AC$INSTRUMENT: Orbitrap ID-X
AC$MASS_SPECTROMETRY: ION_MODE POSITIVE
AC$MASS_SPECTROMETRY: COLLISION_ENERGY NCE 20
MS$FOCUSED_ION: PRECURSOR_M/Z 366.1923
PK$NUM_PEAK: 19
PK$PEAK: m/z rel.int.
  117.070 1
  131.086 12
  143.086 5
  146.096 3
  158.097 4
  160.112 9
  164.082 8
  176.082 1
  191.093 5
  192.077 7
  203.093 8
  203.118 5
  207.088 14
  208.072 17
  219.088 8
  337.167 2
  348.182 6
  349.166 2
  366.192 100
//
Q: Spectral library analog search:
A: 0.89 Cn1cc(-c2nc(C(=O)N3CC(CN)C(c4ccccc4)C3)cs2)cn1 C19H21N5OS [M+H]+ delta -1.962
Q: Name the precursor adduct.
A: [M+H]+
Q: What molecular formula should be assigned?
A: C20H23N5O2
Q: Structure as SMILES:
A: Cc1oc(-c2cnn(C)c2)nc1C(=O)N1CC(CN)C(c2ccccc2)C1
